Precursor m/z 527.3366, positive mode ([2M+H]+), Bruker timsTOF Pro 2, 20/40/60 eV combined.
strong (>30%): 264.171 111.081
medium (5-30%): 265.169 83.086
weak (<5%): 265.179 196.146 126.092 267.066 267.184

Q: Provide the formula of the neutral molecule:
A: C14H21N3O2
Q: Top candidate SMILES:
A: C1CC1(CCC)C(=O)N(C)Cc1noc(C2CC2)n1
